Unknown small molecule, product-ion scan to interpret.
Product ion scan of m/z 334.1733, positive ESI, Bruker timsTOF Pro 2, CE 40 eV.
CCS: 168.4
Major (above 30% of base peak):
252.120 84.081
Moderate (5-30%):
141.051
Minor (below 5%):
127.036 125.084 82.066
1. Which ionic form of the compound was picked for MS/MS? [M+H]+
2. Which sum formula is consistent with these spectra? C18H21F2N3O
3. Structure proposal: Cc1nccn1CC1CCCN1C(=O)CCc1cccc(F)c1F
4. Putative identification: 3-(2,3-difluorophenyl)-1-{2-[(2-methyl-1H-imidazol-1-yl)methyl]pyrrolidin-1-yl}propan-1-one
